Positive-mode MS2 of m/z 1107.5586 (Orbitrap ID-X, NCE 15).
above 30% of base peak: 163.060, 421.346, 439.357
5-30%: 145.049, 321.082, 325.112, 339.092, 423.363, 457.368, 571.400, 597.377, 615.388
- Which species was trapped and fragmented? [M+H]+
- Monoisotopic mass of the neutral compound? 1106.5509
- Ion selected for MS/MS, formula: C53H87O24+
- Peak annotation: 339.092 C12H19O11+, 325.112 C12H21O10+, 321.082 C12H17O10+, 163.060 C6H11O5+, 145.049 C6H9O4+
- The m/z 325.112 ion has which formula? C12H21O10+
- What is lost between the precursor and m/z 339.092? C41H68O13
- Give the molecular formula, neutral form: C53H86O24
- Count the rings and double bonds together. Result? 11
- Assign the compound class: Terpene glycosides
- Structural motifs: carboxylic acid; alcohol; glycoside
- What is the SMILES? CC1(C)CC2C3=CCC4C5(C)CCC(OC6OC(C(=O)O)C(O)C(O)C6OC6OC(CO)C(O)C(O)C6O)C(C)(CO)C5CCC4(C)C3(C)CCC2(C)C(OC2OCC(O)C(OC3OC(CO)C(O)C(O)C3O)C2O)C1O
